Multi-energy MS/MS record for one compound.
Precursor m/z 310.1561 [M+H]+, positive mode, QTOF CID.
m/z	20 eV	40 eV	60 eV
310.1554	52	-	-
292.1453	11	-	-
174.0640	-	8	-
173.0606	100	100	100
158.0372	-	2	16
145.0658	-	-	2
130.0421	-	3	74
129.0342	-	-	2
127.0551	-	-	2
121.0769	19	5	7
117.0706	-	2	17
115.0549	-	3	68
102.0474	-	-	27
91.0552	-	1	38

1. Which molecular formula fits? C18H19N3O2
2. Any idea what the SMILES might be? CCc1ccc2occ(C(=O)NC(C)c3nccc(C)n3)c2c1
